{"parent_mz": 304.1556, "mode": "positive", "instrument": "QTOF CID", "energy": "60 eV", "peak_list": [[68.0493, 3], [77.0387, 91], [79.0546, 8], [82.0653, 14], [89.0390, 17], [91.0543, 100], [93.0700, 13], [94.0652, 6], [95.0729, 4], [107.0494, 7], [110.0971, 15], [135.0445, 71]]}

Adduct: [M+H]+
Neutral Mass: 303.1471
Precursor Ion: C17H22NO4+
Fragments: 135.0445 C8H7O2+; 91.0543 C7H7+; 77.0387 C6H5+
Diagnostic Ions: 91.0543 = benzyl/tropylium, 77.0387 = phenyl
Formula: C17H21NO4
Rdbe: 8
Groups: carboxylic acid, amide, methoxy, benzene ring
Smiles: COC1CC(NC(=O)Cc2cccc(C(=O)O)c2)C12CCC2
Name: 3-[({3-methoxyspiro[3.3]heptan-1-yl}carbamoyl)methyl]benzoic acid
